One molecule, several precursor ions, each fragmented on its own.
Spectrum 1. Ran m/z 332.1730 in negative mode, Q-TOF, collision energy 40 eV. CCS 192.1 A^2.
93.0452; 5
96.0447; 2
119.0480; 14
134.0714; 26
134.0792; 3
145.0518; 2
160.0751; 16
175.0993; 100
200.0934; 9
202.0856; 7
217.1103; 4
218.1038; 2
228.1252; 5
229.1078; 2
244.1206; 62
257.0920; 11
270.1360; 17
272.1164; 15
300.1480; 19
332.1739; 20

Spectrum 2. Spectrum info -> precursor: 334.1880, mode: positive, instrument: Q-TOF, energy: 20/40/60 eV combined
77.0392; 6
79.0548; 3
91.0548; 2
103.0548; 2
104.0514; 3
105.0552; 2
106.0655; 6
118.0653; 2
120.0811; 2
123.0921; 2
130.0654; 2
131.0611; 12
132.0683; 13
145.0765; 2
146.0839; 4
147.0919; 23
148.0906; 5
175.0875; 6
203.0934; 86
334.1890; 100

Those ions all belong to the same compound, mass 333.1803 from 332.1730 as [M-H]-; 333.1807 from 334.1880 as [M+H]+.
1. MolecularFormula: C16H23N5O3
2. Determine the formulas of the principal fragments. from the [M+H]+ precursor, 203.0934 C10H11N4O+; 79.0548 C6H7+
3. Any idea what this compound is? rac-N-[(3R,4R)-4-methoxyoxan-3-yl]-1',3',5'-trimethyl-1H,1'H-[3,4'-bipyrazole]-5-carboxamide
4. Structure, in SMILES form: c1(C)c(-c2cc(C(=O)NC3COCCC3OC)[nH]n2)c(C)nn1C
